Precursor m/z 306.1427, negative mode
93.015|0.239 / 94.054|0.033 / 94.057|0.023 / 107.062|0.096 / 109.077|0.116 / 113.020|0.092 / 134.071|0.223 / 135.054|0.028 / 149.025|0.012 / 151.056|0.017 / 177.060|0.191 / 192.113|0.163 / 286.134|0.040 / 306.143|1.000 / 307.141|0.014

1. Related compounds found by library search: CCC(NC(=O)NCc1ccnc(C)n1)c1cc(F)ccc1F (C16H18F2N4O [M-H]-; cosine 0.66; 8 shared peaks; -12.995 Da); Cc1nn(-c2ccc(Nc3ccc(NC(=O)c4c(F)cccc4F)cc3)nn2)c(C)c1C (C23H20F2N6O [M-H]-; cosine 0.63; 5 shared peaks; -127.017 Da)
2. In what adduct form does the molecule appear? [M-H]-
3. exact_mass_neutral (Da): 307.1496
4. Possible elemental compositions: C16H19F2N3O (+1.2 ppm), C19H18FN3 (+4.9 ppm), C12H26N3O2PS (+5.3 ppm), C15H27Cl2NO (+9.8 ppm); 21 CHNOPSFCl formulas within 10 ppm
5. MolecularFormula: C16H19F2N3O
6. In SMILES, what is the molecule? CCC(NC(=O)Cc1c(C)n[nH]c1C)c1cc(F)ccc1F
7. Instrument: Bruker timsTOF Pro 2
8. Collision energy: 20/40/60 eV combined
9. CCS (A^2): 172.1
